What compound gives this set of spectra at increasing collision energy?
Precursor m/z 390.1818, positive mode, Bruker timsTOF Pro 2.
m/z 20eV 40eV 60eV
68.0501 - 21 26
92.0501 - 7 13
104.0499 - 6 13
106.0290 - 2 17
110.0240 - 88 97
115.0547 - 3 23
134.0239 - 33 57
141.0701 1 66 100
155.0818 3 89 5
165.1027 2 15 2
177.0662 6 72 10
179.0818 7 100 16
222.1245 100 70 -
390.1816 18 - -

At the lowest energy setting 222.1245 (C11H16N3O2+) is the base peak; at the highest, 141.0701 (C11H9+) is.
Adduct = [M+H]+
Fragments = 222.1245 C11H16N3O2+, 179.0818 C9H11N2O2+, 177.0662 C9H9N2O2+, 165.1027 C9H13N2O+, 155.0818 C7H11N2O2+, 141.0701 C11H9+, 134.0239 C7H4NO2+, 110.0240 C5H4NO2+
Formula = C23H23N3O3
Smiles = CN(C)C(=O)c1ncoc1C1C2CC1N(C(=O)Cc1ccc3ccccc3c1)C2
Name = N,N-dimethyl-5-{2-[2-(naphthalen-2-yl)acetyl]-2-azabicyclo[2.1.1]hexan-5-yl}-1,3-oxazole-4-carboxamide
